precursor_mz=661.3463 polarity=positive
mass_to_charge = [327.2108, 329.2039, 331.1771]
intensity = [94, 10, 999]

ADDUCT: [2M+H]+
FORMULA: C17H22N4O3
RDBE: 9
INSTRUMENT: Bruker timsTOF Pro 2
COLLISION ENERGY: 20 eV
CCS: 246.7
